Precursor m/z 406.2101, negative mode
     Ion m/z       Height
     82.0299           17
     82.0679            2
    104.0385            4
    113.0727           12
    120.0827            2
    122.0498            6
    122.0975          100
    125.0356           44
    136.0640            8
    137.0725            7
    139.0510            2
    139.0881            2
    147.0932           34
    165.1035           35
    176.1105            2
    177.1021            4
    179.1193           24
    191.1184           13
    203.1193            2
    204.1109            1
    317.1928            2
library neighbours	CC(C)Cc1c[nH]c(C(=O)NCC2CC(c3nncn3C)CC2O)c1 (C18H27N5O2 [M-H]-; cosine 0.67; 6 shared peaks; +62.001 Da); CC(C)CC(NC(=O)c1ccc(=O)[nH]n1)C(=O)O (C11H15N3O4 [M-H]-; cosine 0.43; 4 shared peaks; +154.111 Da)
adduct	[M+HCOO]-
candidate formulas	C13H30F3N5OS (-1.2 ppm), C18H27N5O3 (+1.4 ppm), C18H32FNO3S (+8.9 ppm), C15H28F5N3O (-9.3 ppm); 25 CHNOPSFCl formulas within 10 ppm
formula	C18H27N5O3
fragments	165.1035 C9H13N2O-; 125.0356 C5H5N2O2-; 122.0975 C8H12N-
groups	amide, urea
smiles	CC(C)Cc1c[nH]c(C(=O)N2CC(N(C)C(=O)C3(NC(N)=O)CC3)C2)c1
instrument	Bruker timsTOF Pro 2
collision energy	60 eV
ccs	203.2
